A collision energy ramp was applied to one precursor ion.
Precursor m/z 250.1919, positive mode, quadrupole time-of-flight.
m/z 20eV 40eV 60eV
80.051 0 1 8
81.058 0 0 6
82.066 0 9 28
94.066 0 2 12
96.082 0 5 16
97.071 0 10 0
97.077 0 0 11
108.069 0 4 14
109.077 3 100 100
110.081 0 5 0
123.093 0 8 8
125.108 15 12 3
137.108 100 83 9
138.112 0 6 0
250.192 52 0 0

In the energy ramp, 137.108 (C8H13N2+) starts as the base peak and 109.077 (C6H9N2+) ends as it.
{"adduct": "[M+H]+", "fragments": "137.108 C8H13N2+; 125.108 C7H13N2+; 109.077 C6H9N2+; 108.069 C6H8N2+; 97.077 C5H9N2+; 96.082 C6H10N+; 94.066 C6H8N+; 82.066 C5H8N+", "formula": "C14H23N3O", "name": "(1S)-N-[(1-ethyl-3,5-dimethyl-1H-pyrazol-4-yl)methyl]-2,2-dimethylcyclopropane-1-carboxamide", "smiles": "CCn1nc(C)c(CNC(=O)C2CC2(C)C)c1C"}
